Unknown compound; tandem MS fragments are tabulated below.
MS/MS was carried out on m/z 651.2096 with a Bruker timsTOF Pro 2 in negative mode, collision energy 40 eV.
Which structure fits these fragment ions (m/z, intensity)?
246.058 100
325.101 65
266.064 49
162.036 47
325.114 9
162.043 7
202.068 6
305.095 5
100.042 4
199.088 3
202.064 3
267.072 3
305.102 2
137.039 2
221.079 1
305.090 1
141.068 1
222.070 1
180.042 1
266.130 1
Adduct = [2M-H]-
Formula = C15H16F2N2O4
Groups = carboxylic acid, amide, benzene ring, aryl fluoride
Smiles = Fc1cccc(F)c1C(CC(=O)NC1(C(=O)O)CC1)NC(C)=O
